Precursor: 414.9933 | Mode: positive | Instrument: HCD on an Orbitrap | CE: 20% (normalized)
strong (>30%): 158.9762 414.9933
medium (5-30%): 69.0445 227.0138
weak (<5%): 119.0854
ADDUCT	[M+H]+
NEUTRAL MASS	413.9860
FORMULA	C18H14Cl4N2O
PRECURSOR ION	C18H15Cl4N2O+
FRAGMENTS	227.0138 C10H9Cl2N2+, 158.9762 C7H5Cl2+, 69.0445 C3H5N2+
NAME	Miconazole
SMILES	Clc1ccc(COC(Cn2ccnc2)c2ccc(Cl)cc2Cl)c(Cl)c1
